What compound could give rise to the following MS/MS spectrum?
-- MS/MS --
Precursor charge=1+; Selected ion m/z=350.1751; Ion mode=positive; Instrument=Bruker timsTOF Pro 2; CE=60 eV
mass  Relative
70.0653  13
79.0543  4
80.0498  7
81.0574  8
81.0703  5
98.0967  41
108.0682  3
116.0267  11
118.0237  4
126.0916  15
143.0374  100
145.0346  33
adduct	[M+H]+
formula	C17H24ClN5O
smiles	Cc1cnn(CC2CCCCN2C(=O)Cn2nc(C)c(Cl)c2C)c1
